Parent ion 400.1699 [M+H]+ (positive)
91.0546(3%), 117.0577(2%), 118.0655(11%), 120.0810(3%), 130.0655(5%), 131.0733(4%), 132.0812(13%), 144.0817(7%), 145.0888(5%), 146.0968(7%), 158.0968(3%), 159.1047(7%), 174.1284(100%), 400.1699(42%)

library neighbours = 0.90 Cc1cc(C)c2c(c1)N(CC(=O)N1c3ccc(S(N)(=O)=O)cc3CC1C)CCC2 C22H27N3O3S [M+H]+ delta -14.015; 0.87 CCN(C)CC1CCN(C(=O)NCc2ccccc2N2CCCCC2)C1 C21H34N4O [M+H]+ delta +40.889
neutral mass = 399.1617
candidate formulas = C19H30NO4PS (-1.7 ppm), C21H25N3O3S (+2.4 ppm), C11H26ClF4N7S (+7.8 ppm), C11H20F3N9O4 (+9.0 ppm); 107 CHNOPSFCl formulas within 10 ppm
formula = C21H25N3O3S
fragments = 174.1284 C12H16N+; 132.0812 C9H10N+; 118.0655 C8H8N+
diagnostic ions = 91.0546 = benzyl/tropylium
rdbe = 11
smiles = NS(=O)(=O)c1ccc2c(c1)CCN2C(=O)CN1CCCCCc2ccccc21
instrument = Bruker timsTOF Pro 2
collision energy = 20/40/60 eV combined
ccs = 204.7
